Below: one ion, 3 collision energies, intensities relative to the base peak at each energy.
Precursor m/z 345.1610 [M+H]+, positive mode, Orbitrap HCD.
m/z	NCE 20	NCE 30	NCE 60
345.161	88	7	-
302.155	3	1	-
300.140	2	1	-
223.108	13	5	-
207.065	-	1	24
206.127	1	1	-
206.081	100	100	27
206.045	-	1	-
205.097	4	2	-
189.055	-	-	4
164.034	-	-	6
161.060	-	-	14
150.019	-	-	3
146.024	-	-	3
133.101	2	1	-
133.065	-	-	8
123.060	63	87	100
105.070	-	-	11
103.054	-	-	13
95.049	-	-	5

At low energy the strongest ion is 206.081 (C11H12NO3+), but at high energy 123.060 (C8H8F+) outgrows it.
FRAGMENTS: 223.108 C11H15N2O3+; 206.081 C11H12NO3+; 161.060 C10H9O2+; 123.060 C8H8F+; 105.070 C8H9+; 103.054 C8H7+
FORMULA: C19H21FN2O3
NAME: N-[(3-fluoro-4-methylphenyl)methyl]-7,7-dimethyl-4-oxo-4H,5H,6H,7H,8H-furo[3,2-c]azepine-3-carboxamide
SMILES: Cc1ccc(CNC(=O)c2coc3c2C(=O)NCC(C)(C)C3)cc1F
